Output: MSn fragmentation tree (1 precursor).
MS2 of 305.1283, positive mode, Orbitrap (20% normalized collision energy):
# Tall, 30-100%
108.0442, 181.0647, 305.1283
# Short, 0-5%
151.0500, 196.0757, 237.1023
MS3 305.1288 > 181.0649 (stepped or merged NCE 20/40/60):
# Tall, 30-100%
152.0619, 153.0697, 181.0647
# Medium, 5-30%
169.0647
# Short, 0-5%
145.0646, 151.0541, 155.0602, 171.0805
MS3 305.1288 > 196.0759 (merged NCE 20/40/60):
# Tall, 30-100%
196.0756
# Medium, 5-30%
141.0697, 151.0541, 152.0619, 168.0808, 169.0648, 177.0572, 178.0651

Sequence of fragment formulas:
C19H17N2O2+ -(C6H8N2O)-> C13H9O+
C19H17N2O2+ -(C6H7NO)-> C13H10NO+
Q: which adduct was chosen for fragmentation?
[M+H]+
Give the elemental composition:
C19H16N2O2
Propose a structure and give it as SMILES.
CC(=NNC(=O)c1ccc(-c2ccccc2)cc1)c1ccco1
